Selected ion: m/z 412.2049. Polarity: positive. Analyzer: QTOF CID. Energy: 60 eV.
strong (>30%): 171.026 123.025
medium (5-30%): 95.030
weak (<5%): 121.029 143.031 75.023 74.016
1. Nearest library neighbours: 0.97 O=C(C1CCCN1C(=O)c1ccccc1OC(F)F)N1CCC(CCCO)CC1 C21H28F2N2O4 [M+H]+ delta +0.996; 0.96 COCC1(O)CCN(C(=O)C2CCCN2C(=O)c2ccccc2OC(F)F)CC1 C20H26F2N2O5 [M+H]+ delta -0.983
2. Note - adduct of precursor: [M+H]+
3. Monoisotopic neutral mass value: 411.1970
4. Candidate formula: C20H27F2N3O4
5. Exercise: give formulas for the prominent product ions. 171.026 C8H5F2O2+, 95.030 C6H4F+
6. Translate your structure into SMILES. COCCN1CCN(C(=O)C2CCCN2C(=O)c2ccccc2OC(F)F)CC1
